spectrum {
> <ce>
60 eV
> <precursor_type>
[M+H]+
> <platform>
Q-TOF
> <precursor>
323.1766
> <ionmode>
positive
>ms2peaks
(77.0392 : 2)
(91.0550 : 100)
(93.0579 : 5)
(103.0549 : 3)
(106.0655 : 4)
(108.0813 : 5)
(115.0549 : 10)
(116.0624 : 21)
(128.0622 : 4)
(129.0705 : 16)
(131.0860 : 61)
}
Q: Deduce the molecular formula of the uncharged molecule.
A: C20H22N2O2
Q: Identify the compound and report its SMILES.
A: Cc1c(NC(=O)CC2CCCc3ccccc32)cccc1C(N)=O
